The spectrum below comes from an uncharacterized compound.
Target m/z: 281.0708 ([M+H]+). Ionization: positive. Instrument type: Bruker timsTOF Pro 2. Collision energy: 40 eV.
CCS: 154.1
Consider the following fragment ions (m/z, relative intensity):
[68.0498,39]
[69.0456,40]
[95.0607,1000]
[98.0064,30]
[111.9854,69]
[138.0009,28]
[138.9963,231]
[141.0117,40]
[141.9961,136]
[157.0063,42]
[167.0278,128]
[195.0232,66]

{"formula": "C11H12N4O3S", "smiles": "CC(C(=O)NCc1nc(C(=O)O)cs1)n1cccn1"}
